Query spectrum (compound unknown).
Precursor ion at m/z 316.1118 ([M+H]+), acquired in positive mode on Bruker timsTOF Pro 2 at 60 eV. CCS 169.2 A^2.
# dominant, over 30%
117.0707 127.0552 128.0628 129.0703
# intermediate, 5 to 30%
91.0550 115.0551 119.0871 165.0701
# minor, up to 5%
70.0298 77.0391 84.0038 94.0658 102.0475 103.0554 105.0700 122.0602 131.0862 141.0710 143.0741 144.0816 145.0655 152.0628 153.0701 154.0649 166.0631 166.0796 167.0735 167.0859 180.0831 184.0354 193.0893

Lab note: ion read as [M+H]+, so M = 316.1118 - 1.0073 = 315.1045 Da.
Accurate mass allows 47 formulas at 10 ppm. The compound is C16H17N3O2S (+1.2 ppm, 10 rings plus double bonds).
Annotated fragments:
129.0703 C10H9+, loss of C6H9N3O2S
128.0628 C10H8+, loss of C6H10N3O2S
127.0552 C10H7+, loss of C6H11N3O2S
119.0871 C9H11+, loss of C7H7N3O2S
117.0707 C9H9+, loss of C7H9N3O2S
115.0551 C9H7+, loss of C7H11N3O2S
91.0550 C7H7+, loss of C9H11N3O2S; benzyl/tropylium
Best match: 4'-(4-methyl-1,2,3-thiadiazole-5-carbonyl)-2,3-dihydrospiro[indene-1,2'-morpholine] (C16H17N3O2S), SMILES Cc1nnsc1C(=O)N1CCOC2(CCc3ccccc32)C1
